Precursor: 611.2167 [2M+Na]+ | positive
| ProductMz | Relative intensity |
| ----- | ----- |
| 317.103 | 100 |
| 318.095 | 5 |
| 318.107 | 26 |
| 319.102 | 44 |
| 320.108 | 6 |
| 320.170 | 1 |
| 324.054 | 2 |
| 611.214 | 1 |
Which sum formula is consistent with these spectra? C15H19ClN2O2
Instrument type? Bruker timsTOF Pro 2
Energy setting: 20 eV
Collision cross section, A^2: 240.5
